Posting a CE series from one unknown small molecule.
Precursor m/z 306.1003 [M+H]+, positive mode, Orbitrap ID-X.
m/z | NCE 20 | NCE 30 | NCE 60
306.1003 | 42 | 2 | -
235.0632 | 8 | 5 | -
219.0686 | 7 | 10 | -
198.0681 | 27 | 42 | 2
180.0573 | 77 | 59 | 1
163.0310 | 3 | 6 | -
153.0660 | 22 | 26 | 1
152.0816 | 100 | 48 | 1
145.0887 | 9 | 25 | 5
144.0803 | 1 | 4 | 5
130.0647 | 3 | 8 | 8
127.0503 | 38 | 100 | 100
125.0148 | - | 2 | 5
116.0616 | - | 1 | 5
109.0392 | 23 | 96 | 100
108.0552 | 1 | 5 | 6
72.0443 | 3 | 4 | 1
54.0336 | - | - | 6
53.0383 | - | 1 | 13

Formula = C15H16ClN3O2
Smiles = Cc1cc(C(=O)N2CCOC(c3ccc(Cl)cc3)C2)n[nH]1
